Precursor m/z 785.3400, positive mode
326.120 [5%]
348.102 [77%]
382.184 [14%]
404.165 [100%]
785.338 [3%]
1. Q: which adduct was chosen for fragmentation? [2M+Na]+
2. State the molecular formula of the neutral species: C20H25F2NO4
3. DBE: 8
4. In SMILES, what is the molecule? CC(C)(C)OC(=O)COc1ccc(C(=O)NC2CC3(C2)CC(F)(F)C3)cc1
5. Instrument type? Bruker timsTOF Pro 2
6. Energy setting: 20/40/60 eV combined
7. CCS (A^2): 288.3
